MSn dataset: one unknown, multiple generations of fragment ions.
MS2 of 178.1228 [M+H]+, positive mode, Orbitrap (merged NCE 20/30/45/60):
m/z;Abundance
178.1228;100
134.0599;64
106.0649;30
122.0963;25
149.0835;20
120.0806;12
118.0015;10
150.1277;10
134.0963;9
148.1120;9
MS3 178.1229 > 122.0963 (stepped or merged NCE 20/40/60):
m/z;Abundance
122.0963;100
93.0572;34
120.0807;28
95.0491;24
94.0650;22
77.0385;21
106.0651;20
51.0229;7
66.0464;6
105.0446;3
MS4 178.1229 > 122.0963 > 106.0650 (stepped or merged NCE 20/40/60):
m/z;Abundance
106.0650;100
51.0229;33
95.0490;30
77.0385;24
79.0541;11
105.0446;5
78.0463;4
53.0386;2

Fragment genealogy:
C11H16NO+ -(C3H4O)-> C8H12N+ -(CH4)-> C7H8N+
Molecular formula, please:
C11H15NO
What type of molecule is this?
Benzoyl derivatives
Can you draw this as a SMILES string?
CCN(CC)c1ccc(C=O)cc1
Identity:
4-(Diethylamino)benzaldehyde
